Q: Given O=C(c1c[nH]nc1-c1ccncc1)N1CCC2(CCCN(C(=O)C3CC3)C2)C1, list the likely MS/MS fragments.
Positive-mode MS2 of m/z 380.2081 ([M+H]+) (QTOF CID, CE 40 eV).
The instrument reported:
124.112 = 6%; 139.124 = 16%; 141.139 = 13%; 167.118 = 8%; 172.051 = 74%; 209.166 = 100%; 312.183 = 46%; 380.209 = 11%
Ion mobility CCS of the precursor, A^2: 190.1
